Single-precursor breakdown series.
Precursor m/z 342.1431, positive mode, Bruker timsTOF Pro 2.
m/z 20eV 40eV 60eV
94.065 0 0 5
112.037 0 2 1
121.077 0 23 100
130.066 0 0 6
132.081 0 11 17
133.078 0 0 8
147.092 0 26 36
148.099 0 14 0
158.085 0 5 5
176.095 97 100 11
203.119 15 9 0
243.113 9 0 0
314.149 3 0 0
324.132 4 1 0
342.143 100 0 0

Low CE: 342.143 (C16H19F3N3O2+) most intense. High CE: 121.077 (C7H9N2+) most intense.
Question: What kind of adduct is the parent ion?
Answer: [M+H]+
Question: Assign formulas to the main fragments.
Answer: 148.099 C9H12N2+, 147.092 C9H11N2+, 121.077 C7H9N2+
Question: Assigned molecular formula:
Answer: C16H18F3N3O2
Question: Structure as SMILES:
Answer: O=C1CCCc2cc(NC3CCN(CC(F)(F)F)C3=O)ccc2N1
